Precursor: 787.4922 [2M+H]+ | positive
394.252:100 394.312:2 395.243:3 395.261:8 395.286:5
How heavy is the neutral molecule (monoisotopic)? 393.2428. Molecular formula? C21H32FN3O3. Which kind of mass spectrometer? Bruker timsTOF Pro 2. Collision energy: 40 eV. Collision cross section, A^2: 285.3.
